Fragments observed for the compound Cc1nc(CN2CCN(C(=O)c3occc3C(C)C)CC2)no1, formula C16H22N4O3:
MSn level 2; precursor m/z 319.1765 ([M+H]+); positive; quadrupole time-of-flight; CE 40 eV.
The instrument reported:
235.145, 71; 206.119, 43; 180.103, 137; 137.061, 1000; 135.045, 29; 123.081, 30; 119.050, 67; 109.066, 151; 109.029, 109; 97.077, 29; 95.050, 25; 91.055, 115; 81.071, 87; 79.055, 48; 77.040, 39
